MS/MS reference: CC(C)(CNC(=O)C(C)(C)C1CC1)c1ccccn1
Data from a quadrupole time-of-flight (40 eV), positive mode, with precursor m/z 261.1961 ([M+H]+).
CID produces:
83.0857   20 "C6H11+" / 92.0499   8 "C6H6N+" / 93.0577   14 "C6H7N+" / 106.0660   8 "C7H8N+" / 118.0657   9 "C8H8N+" / 119.0738   12 "C8H9N+" / 121.0893   9 "C8H11N+" / 134.0971   100 "C9H12N+" / 177.1025   11 "C10H13N2O+"
Collision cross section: 162.9
